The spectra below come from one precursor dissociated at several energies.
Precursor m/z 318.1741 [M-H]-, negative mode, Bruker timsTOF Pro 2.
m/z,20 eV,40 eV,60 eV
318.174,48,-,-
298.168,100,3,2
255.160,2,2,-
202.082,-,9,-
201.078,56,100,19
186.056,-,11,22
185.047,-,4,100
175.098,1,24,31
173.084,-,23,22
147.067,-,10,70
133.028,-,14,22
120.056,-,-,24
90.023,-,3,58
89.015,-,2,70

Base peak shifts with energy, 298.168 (C16H20N5O-) first, then 185.047 (C9H5N4O-) at the top of the ramp.
{"fragments": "298.168 C16H20N5O-, 201.078 C10H9N4O-, 186.056 C9H6N4O-, 185.047 C9H5N4O-, 175.098 C9H11N4-, 173.084 C9H9N4-, 120.056 C6H6N3-", "formula": "C16H22FN5O", "smiles": "CC(C)c1nnc2ccc(NC(=O)N3CCCC(C)(F)C3)cn12"}
